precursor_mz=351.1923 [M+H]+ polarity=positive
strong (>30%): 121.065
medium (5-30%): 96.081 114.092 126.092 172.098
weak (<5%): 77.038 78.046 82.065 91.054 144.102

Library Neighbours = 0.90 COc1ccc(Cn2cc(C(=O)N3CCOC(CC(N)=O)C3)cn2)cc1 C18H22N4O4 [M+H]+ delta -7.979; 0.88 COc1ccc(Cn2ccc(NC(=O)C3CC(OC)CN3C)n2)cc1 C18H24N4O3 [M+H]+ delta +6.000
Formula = C18H26N2O5
Fragments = 172.098 C8H14NO3+; 121.065 C8H9O+; 114.092 C6H12NO+
Diagnostic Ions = 121.065 = methoxybenzyl; 91.054 = benzyl/tropylium; 77.038 = phenyl
Smiles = COCC1(C(=O)O)CCCN1CC(=O)N(C)Cc1ccc(OC)cc1
Name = 2-(methoxymethyl)-1-({[(4-methoxyphenyl)methyl](methyl)carbamoyl}methyl)pyrrolidine-2-carboxylic acid
Instrument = Bruker timsTOF Pro 2
Collision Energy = 40 eV
Ccs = 180.8
